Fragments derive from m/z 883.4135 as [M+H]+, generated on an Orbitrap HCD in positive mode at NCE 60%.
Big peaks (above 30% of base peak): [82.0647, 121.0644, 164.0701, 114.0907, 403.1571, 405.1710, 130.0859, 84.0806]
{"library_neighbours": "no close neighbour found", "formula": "C49H54N8O8", "class": "Organoheterocyclic compounds / Naphthopyrans", "name": "Velpatasvir", "smiles": "COCC1CC(c2ncc(-c3ccc4c(c3)COc3cc5c(ccc6[nH]c(C7CCC(C)N7C(=O)C(NC(=O)OC)C(C)C)nc65)cc3-4)[nH]2)N(C(=O)C(NC(=O)OC)c2ccccc2)C1"}
